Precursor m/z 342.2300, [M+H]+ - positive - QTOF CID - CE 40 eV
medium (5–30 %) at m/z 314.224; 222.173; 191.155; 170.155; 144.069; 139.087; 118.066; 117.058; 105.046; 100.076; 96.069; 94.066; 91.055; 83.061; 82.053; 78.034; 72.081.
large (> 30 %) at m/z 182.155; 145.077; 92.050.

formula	C19H27N5O
smiles	O1CCN(Cc2cn(Cc3cccnc3)nn2)CC1C1CCCCC1
name	2-cyclohexyl-4-({1-[(pyridin-3-yl)methyl]-1H-1,2,3-triazol-4-yl}methyl)morpholine
